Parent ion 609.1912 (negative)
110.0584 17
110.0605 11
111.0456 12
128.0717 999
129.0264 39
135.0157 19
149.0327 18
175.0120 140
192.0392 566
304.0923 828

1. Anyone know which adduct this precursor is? [2M-H]-
2. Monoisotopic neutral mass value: 305.0987
3. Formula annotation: C12H14F3N3O3
4. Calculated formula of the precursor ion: C24H27F6N6O6-
5. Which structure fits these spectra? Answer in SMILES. O=C(Cn1ccc(C(F)(F)F)n1)NC1CCCC1C(=O)O
6. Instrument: Bruker timsTOF Pro 2
7. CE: 60 eV
8. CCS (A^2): 234.6
